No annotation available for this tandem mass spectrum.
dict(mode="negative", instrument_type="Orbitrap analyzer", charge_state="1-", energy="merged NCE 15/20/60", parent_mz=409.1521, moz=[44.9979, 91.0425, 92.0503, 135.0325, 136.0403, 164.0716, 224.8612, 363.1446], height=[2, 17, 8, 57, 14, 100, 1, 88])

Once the [M+HCOO]- adduct is accounted for, M = 409.1521 - 44.9982 = 364.1539 Da.
Accurate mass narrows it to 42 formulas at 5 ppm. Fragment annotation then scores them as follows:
C20H20N4O3 +1.0 ppm, 100%
C18H22F2N4S +1.6 ppm, 100%
C10H18F2N10O3 +2.1 ppm, 100%
Candidate C20H20N4O3 preferred (+1.0 ppm, RDBE 13); candidates such as C18H22F2N4S achieve the same coverage only with more heteroatom kinds.
Explained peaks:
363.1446 C20H19N4O3-, loss of formic acid from the adduct (CH2O2)
164.0716 C9H10NO2-, loss of C12H11N3O3
136.0403 C7H6NO2-, loss of C14H15N3O3
135.0325 C7H5NO2-, loss of C14H16N3O3
92.0503 C6H6N-, loss of C15H15N3O5
91.0425 C6H5N-, loss of C15H16N3O5
Final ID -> CCOC(=O)c1ccc(NC(=O)NCc2ccc(-n3cccn3)cc2)cc1 | C20H20N4O3
